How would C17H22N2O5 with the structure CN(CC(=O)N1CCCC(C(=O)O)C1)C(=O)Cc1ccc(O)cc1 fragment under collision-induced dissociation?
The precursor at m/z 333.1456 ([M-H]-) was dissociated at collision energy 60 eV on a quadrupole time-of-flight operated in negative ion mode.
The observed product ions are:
m/z=203.059 intensity=28, m/z=166.076 intensity=34, m/z=155.119 intensity=271, m/z=153.103 intensity=26, m/z=133.029 intensity=188, m/z=132.022 intensity=60, m/z=128.072 intensity=999, m/z=119.050 intensity=61, m/z=105.034 intensity=451, m/z=87.057 intensity=344, m/z=77.039 intensity=164
CCS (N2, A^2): 173.5
